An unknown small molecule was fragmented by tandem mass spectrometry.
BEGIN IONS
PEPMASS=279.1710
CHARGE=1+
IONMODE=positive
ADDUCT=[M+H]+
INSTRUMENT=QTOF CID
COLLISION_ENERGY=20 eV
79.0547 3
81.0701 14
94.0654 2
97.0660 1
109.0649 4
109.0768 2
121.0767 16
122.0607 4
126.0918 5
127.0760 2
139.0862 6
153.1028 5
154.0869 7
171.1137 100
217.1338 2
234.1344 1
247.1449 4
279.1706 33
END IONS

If [M+H]+ is correct, the neutral compound is 279.1710 - 1.0073 = 278.1637 Da.
Mass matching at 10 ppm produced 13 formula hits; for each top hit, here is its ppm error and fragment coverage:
C8H22N8OS 0.0 ppm, 87%
C15H22N2O3 +2.4 ppm, 99%
C9H23N6O2P +6.2 ppm, 89%
C8H19FN8O2 +8.0 ppm, 89%
In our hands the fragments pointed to C15H22N2O3: +2.4 ppm, RDBE 6.
With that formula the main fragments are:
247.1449 C14H19N2O2+, loss of methanol (CH4O)
171.1137 C8H15N2O2+, loss of C7H8O
153.1028 C8H13N2O+, loss of C7H10O2
139.0862 C7H11N2O+, loss of C8H12O2
121.0767 C7H9N2+, loss of C8H14O3
109.0649 C7H9O+, loss of C8H14N2O2
81.0701 C6H9+, loss of C9H14N2O3
79.0547 C6H7+, loss of C9H16N2O3
Cleaved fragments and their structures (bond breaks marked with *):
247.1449 *CC1(c2noc(C3CC3C3CC3)n2)CCOCC1
81.0701 *C1CC1C1CC1
79.0547 *C1CC1C1CC1
Annotation: COCC1(c2noc(C3CC3C3CC3)n2)CCOCC1, C15H22N2O3
